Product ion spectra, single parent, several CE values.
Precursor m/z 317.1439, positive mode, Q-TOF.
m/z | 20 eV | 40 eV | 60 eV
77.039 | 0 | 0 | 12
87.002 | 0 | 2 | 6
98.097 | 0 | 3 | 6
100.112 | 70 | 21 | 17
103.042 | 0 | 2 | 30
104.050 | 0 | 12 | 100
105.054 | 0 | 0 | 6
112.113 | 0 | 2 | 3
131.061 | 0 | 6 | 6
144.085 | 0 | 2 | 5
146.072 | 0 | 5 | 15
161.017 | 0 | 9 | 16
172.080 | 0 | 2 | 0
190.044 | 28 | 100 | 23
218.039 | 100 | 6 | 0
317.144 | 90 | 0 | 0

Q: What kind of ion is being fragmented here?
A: [M+H-CH3OH]+
Q: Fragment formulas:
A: 104.050 C7H6N+; 103.042 C7H5N+; 77.039 C6H5+
Q: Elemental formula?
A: C17H24N4O2S
Q: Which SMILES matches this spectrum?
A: CCN(CC)Cc1cccc(CNc2ncccc2S(N)(=O)=O)c1
